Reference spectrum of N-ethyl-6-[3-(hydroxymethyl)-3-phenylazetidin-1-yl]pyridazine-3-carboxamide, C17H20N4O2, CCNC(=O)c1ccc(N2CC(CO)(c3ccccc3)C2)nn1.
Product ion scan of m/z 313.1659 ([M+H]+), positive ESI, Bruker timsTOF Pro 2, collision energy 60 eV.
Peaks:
(65.038,5) (77.038,3) [C6H5+] (78.034,3) (79.029,18) [C4H3N2+] (81.044,5) [C4H5N2+] (91.054,100) [C7H7+] (108.055,8) [C5H6N3+] (115.054,22) [C9H7+] (117.070,8) [C9H9+] (127.054,10) [C10H7+] (128.062,23) [C10H8+] (129.070,15) [C10H9+] (179.093,6) [C8H11N4O+]
